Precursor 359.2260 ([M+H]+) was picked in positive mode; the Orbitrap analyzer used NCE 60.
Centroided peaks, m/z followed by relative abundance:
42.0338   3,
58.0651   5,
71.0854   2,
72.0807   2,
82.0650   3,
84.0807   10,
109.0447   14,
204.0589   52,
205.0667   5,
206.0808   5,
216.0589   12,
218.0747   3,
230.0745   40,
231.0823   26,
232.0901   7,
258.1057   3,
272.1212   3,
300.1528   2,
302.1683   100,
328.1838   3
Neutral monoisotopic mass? 358.2191. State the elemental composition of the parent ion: C20H31N4S+. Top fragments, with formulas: 302.1683 C17H24N3S+; 231.0823 C12H13N3S+; 230.0745 C12H12N3S+; 216.0589 C11H10N3S+; 204.0589 C10H10N3S+. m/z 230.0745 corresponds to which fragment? C12H12N3S+. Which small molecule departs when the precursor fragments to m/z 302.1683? C3H7N. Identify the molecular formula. C20H30N4S. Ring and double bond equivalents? 8. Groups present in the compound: tertiary amine; aniline nitrogen; piperazine; thiophene; pyrimidine. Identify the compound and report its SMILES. CCC(C)(C)C1CCc2sc3ncnc(N4CCN(C)CC4)c3c2C1.
